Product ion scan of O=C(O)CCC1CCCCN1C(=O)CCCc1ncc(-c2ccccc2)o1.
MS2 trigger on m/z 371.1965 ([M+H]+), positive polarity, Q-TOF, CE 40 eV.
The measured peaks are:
(214.0874 999), (186.0924 413), (105.0343 344), (158.1189 75), (140.1080 72), (158.0973 33), (129.0705 31), (77.0392 23)
